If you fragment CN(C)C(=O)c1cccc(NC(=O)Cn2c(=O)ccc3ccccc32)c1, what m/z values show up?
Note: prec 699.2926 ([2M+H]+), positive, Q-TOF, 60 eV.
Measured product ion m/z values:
m_z = 186.055 | height = 100 | assignment = C11H8NO2+ / m_z = 158.061 | height = 46 | assignment = C10H8NO+ / m_z = 174.103 | height = 33 / m_z = 120.055 | height = 4 / m_z = 128.050 | height = 2 | assignment = C9H6N+
Ion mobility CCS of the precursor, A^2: 259.3
